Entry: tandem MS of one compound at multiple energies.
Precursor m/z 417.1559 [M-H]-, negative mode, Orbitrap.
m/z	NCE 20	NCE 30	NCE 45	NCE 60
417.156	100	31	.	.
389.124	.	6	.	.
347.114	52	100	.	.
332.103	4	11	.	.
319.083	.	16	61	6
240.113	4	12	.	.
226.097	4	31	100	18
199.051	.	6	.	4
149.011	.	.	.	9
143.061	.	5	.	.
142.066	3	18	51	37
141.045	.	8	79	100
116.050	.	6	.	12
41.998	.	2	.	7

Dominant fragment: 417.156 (C23H21N4O4-) at low energy, 141.045 (C9H5N2-) at high energy.
Chemical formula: C23H22N4O4
Structure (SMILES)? CCCc1nnc(-c2cc3ccccc3n2CC(=O)Nc2ccc3c(c2)OCCO3)o1
